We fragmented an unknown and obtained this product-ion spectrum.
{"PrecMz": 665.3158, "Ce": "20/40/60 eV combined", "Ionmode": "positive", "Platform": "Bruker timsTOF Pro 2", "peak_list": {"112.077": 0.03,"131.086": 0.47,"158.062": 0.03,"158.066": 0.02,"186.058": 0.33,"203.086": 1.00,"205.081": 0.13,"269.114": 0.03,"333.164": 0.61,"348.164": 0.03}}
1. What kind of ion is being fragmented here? [2M+H]+
2. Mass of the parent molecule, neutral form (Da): 332.1558
3. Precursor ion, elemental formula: C36H49N4O4S2+
4. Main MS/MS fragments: 205.081 C11H13N2S+, 186.058 C8H12NO2S+, 131.086 C10H11+
5. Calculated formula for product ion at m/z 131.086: C10H11+
6. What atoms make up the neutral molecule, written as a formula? C18H24N2O2S
7. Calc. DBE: 8
8. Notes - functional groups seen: amide; thioether; benzene ring; piperidine
9. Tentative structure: NC(=O)C1CCCN(C(=O)CSC2CCCc3ccccc32)C1
